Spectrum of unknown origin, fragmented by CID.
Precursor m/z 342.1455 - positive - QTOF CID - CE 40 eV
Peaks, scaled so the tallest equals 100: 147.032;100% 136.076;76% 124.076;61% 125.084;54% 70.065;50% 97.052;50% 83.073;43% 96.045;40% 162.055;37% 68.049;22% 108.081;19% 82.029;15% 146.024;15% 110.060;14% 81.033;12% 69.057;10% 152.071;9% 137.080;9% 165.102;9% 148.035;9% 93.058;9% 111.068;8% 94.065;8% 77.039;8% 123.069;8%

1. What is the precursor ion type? [M+H]+
2. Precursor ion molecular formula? C18H20N3O4+
3. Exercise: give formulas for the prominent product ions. 147.032 C8H5NO2+; 136.076 C8H10NO+; 125.084 C7H11NO+; 124.076 C7H10NO+; 97.052 C5H7NO+; 96.045 C5H6NO+; 83.073 C5H9N+; 70.065 C4H8N+
4. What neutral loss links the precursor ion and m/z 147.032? C10H15N2O2
5. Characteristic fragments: 70.065 = pyrrolinium (proline/pyrrolidine immonium)
6. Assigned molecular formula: C18H19N3O4
7. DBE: 11
8. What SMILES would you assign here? COc1cc(C#N)ccc1OCC(=O)N1CCCC1c1cc(C)no1
9. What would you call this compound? 3-methoxy-4-{2-[2-(3-methyl-1,2-oxazol-5-yl)pyrrolidin-1-yl]-2-oxoethoxy}benzonitrile
